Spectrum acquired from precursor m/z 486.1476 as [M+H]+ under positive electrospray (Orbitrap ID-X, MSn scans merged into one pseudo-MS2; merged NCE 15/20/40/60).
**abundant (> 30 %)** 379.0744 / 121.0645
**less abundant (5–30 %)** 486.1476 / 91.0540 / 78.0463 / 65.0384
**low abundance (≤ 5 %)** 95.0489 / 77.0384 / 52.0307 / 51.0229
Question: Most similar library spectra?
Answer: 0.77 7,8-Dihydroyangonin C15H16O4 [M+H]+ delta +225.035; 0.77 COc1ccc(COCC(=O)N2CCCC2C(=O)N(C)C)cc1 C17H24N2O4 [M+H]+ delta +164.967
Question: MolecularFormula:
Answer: C27H23N3O4S
Question: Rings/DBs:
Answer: 18
Question: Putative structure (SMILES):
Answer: COc1cccc(Cn2c(SCC(=O)NCc3ccccc3)nc3c(oc4ccccc43)c2=O)c1
